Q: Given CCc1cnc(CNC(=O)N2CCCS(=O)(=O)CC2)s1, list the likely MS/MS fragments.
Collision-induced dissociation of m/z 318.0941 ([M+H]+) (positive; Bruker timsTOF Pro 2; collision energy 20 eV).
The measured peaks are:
126.0381:0.18 (C6H8NS+)
150.0592:0.07 (C5H12NO2S+)
169.0440:1.00 (C7H9N2OS+)
318.0946:0.48 (C12H20N3O3S2+)
Collision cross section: 168.2
